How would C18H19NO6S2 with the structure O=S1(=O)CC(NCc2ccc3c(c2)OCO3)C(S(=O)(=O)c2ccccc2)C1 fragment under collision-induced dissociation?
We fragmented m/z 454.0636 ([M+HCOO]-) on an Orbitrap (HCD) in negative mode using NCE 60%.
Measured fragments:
m/z 44.998 I 100
m/z 63.962 I 36
m/z 141.000 I 85
